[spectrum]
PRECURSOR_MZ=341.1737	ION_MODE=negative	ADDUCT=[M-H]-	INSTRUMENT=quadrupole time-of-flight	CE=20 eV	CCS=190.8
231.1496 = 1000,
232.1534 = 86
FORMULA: C17H22N6O2
RDBE: 10
SMILES: Cc1cc(C)c(C(=O)N2CCN(C(=O)Cn3cnnn3)CC2)c(C)c1
